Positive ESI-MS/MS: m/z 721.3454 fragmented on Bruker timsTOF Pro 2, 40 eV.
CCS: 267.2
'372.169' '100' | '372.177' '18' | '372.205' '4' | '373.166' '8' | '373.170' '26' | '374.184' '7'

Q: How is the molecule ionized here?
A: [2M+Na]+
Q: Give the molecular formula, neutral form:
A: C21H23N3O2
